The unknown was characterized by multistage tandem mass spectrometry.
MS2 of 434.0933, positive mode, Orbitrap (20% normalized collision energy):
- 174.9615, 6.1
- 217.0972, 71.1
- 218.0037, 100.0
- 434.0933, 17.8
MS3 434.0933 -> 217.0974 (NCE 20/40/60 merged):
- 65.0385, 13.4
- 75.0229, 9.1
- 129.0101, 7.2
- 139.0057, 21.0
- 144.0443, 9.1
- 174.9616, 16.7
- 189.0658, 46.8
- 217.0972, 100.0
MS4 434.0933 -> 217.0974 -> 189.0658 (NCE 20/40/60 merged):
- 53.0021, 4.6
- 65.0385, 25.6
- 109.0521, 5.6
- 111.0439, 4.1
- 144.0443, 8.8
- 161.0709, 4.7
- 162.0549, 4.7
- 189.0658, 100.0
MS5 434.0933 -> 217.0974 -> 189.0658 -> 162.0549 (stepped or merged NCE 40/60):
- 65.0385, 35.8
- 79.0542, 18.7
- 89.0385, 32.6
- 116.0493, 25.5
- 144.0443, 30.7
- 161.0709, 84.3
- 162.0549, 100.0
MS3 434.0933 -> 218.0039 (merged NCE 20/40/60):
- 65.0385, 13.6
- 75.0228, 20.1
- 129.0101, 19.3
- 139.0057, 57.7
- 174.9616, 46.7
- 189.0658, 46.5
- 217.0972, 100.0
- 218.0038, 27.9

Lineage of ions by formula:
C20H21ClN3O4S+ -(C8H8ClNO2S)-> C12H13N2O2+ -(C2H4)-> C10H9N2O2+ -(CHN)-> C9H8NO2+
C20H21ClN3O4S+ -(C12H12N2O2)-> C8H9ClNO2S+
Which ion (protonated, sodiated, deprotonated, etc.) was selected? [M+H]+. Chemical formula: C20H20ClN3O4S. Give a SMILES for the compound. CCOc1ccc(-c2ccc(OCCNS(=O)(=O)c3ccccc3Cl)nn2)cc1.
